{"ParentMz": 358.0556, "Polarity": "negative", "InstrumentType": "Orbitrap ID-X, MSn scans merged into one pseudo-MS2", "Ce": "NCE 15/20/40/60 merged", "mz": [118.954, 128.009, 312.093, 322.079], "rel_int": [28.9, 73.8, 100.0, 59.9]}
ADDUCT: [M+Cl]-
NEUTRAL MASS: 323.0859
FORMULA: C15H18ClN3OS
FRAGMENTS: 322.079 C15H17ClN3OS-
NEUTRAL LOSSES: ClH (hydrogen chloride) to 322.079
SMILES: CNC1CCCN(C(=O)c2c[nH]cc2-c2ccc(Cl)s2)C1
